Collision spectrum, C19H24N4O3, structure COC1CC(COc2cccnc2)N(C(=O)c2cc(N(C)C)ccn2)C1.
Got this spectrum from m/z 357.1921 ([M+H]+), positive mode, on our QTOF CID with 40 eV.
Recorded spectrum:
  m/z = 262.1560 | int = 999 | ion = C14H20N3O2+
  m/z = 121.0764 | int = 387 | ion = C7H9N2+
  m/z = 190.0981 | int = 53 | ion = C10H12N3O+
  m/z = 230.1298 | int = 39 | ion = C13H16N3O+
  m/z = 244.1455 | int = 22 | ion = C14H18N3O+
CCS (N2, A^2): 179.7
